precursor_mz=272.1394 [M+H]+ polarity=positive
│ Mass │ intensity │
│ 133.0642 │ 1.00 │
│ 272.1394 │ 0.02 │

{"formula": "C15H17N3O2", "fragments": "133.0642 C9H9O+", "smiles": "c1ccc(C(=O)NCc2noc(C3CC3)n2)c(C)c1C", "instrument": "Orbitrap ID-X", "collision_energy": "NCE 15"}
